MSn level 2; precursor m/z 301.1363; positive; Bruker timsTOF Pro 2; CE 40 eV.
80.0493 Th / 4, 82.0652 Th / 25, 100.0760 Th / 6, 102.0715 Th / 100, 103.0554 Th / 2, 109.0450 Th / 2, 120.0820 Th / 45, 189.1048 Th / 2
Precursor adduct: [M+H]+. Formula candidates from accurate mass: C14H18F2N2O3 (+1.6 ppm), C10H17FN8S (+3.1 ppm), C18H21O2P (+3.7 ppm), C12H15F3N6 (-6.7 ppm); 36 CHNOPSFCl formulas within 10 ppm. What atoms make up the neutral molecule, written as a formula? C14H18F2N2O3. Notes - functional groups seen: alcohol, urea, benzene ring, pyrrolidine, aryl fluoride. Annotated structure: O=C(NCCOc1ccccc1F)N1CC(F)CC1CO.
